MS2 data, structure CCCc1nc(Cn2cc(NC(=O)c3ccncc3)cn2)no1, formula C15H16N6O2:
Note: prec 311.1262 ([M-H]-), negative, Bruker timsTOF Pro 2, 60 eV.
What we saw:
* 68.002/9 C2N2O-
* 78.034/7 C5H4N-
* 107.036/10
* 108.021/11 C4H2N3O-
* 111.056/100 C5H7N2O-
* 135.032/4
* 146.037/2 C7H4N3O-
* 187.065/3
